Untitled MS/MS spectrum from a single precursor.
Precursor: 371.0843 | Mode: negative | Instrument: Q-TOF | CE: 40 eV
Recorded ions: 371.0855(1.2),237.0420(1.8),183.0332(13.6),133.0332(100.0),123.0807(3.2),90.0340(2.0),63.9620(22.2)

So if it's [M-H]-, the molecule itself is 371.0843 + 1.0073 = 372.0916 Da.
Taking C16H21ClN2O4S from the 153 candidates at 10 ppm (+1.4 ppm error, RDBE 7).
Going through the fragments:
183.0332 C8H8ClN2O-, loss of C8H12O3S
133.0332 C5H9O2S-, loss of C11H11ClN2O2
63.9620 O2S-, loss of C16H20ClN2O2
Substructures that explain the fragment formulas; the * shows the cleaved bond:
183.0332 *Nc1cc(C(=O)NC)ccc1Cl
133.0332 *S(=O)(=O)C1CCCC1
Confirmed: O=C(CCS(=O)(=O)C1CCCC1)Nc1cc(C(=O)NC)ccc1Cl (C16H21ClN2O4S).
